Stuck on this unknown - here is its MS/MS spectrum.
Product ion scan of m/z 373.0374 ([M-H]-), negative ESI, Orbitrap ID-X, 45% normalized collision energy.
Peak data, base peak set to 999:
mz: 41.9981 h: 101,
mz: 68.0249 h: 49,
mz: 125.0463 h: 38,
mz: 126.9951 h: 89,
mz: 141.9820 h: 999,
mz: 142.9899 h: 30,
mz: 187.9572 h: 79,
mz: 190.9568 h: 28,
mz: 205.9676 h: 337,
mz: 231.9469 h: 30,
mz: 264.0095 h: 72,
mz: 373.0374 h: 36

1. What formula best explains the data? C13H15ClN4O5S
2. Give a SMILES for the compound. COCCOc1ccc(Cl)cc1S(=O)(=O)NC(=O)Cn1cncn1
